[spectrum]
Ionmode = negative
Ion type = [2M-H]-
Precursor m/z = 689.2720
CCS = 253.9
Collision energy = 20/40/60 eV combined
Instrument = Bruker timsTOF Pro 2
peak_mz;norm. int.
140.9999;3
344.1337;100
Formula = C19H23NO3S
Groups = phenol; sulfonamide; benzene ring; piperidine
Smiles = O=S(=O)(c1ccccc1)N1CCC(CCc2ccc(O)cc2)CC1
